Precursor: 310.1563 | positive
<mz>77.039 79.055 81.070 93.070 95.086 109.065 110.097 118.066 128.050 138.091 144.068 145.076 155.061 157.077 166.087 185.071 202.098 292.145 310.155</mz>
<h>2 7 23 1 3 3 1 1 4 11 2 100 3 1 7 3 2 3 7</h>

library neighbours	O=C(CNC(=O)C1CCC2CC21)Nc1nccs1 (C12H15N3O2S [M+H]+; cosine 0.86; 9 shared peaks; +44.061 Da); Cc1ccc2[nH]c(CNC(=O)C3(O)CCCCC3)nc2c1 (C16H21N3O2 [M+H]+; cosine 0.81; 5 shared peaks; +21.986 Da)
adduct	[M+H]+
formula	C18H19N3O2
fragments	145.076 C9H9N2+, 138.091 C8H12NO+, 81.070 C6H9+
smiles	C1C=CCC(C(=O)NCC(=O)Nc2cccc3cccnc23)C1
name	2-[(cyclohex-3-en-1-yl)formamido]-N-(quinolin-8-yl)acetamide
instrument	Bruker timsTOF Pro 2
collision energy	stepped 20/40/60 eV
